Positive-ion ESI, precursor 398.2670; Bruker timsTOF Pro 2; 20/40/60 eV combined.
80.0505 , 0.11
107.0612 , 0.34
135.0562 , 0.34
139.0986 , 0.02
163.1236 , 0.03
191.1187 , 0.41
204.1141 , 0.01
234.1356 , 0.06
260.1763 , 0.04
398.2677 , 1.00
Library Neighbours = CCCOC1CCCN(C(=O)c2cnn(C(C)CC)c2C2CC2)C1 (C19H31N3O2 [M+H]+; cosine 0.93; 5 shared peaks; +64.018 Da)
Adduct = [M+H]+
Formula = C21H31N7O
Rdbe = 10
Smiles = CCC(C)n1ncc(C(=O)N2CCC(N(C)Cc3nccc(N)n3)C2)c1C1CC1
